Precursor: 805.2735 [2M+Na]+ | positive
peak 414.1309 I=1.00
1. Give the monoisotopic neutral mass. 391.1420
2. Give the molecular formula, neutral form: C23H21NO5
3. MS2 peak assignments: 414.1309 C23H21NNaO5+
4. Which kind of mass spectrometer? Bruker timsTOF Pro 2
5. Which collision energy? 40 eV
6. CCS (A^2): 277.3
